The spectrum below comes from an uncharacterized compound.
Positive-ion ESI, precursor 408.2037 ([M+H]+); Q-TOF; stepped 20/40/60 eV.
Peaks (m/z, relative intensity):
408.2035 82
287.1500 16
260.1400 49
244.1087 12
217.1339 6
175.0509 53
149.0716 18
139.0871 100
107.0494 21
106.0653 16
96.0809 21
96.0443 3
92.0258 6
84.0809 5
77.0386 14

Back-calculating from [M+H]+, 408.2037 - 1.0073 yields a neutral mass of 407.1964 Da.
Got 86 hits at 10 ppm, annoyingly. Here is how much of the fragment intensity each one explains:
C19H26FN5O4 -1.1 ppm, 100%
C22H25N5O3 +1.7 ppm, 100%
C20H30N3O4P -2.4 ppm, 100%
Parsimony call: C22H25N5O3 (+1.7 ppm, RDBE 13) beats C19H26FN5O4, which covers the fragments equally but needs more heteroatom kinds.
Product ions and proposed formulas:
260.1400 C14H18N3O2+, loss of C8H8N2O
175.0509 C9H7N2O2+, loss of C13H19N3O
139.0871 C7H11N2O+, loss of C15H15N3O2
107.0494 C7H7O+, loss of C15H19N5O2
96.0809 C6H10N+, loss of C16H16N4O3
Explained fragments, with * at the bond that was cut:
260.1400 *CCC(CC*)Nc1nc(-c2cccc(OC)c2)no1
175.0509 *c1nc(-c2cccc(OC)c2)no1
107.0494 *c1cccc(OC)c1
96.0809 *CN1CCC(*)CC1
This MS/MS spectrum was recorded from COc1cccc(-c2noc(NC3CCN(CC(=O)Nc4ccccc4)CC3)n2)c1, which has the formula C22H25N5O3.
